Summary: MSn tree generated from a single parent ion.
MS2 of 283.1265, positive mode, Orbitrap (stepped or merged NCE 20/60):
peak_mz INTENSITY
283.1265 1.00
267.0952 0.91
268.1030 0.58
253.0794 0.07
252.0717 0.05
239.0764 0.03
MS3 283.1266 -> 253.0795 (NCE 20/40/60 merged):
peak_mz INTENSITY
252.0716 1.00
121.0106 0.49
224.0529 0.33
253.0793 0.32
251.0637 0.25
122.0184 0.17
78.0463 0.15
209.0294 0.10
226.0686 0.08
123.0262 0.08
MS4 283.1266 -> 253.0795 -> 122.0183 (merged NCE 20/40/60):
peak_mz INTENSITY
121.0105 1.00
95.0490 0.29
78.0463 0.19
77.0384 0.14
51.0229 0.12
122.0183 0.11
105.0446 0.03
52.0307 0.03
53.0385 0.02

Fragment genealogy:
C17H19N2S+ -(C2H6)-> C15H13N2S+
Precursor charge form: [M]+. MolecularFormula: C17H19N2S+. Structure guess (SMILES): c12ccc(C)cc1sc(-c1ccc(N(C)C)cc1)[n+]2C. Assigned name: 4-(3,6-dimethyl-2,3-dihydro-1,3-benzothiazol-2-ylidene)-N,N-dimethylcyclohexa-2,5-dien-1-iminium.
